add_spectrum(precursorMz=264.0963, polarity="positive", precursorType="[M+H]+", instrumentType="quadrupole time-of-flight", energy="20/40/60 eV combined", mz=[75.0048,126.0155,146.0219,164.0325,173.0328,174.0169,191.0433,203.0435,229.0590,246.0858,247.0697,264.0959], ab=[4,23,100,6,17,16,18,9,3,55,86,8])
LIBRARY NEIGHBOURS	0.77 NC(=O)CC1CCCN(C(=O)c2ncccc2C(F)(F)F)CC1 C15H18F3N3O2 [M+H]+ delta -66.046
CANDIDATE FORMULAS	C10H12F3N3O2 (+3.3 ppm), C9H17ClF3NO2 (-3.7 ppm), C8H17N5OS2 (+6.0 ppm), C13H11F2N3O (+7.6 ppm); 17 CHNOPSFCl formulas within 10 ppm
FORMULA	C10H12F3N3O2
FRAGMENTS	247.0697 C10H10F3N2O2+, 246.0858 C10H11F3N3O+, 191.0433 C7H6F3N2O+, 146.0219 C6H3F3N+, 126.0155 C6H2F2N+
SMILES	NC(CO)CNC(=O)c1ccc(C(F)(F)F)cn1
